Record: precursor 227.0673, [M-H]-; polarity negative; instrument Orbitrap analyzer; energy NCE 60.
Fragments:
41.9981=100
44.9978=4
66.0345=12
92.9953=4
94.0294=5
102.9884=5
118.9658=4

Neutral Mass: 228.0746
Candidate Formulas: C9H12N2O5 (-0.2 ppm), C5H8F4N6 (-0.4 ppm), C7H14F2N2O2S (+0.8 ppm), C15H10F2 (-2.1 ppm), C12H17ClS (+2.8 ppm); 8 CHNOPSFCl formulas within 5 ppm
Formula: C9H12N2O5
Diagnostic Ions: 41.9981 = cyanate
Class: Pyrimidine nucleosides / Pyrimidine 2-deoxyribonucleosides
Smiles: O=c1ccn(C2CC(O)C(CO)O2)c(=O)[nH]1
Name: 2'-DEOXYURIDINE
Reported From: Homo sapiens, Escherichia coli
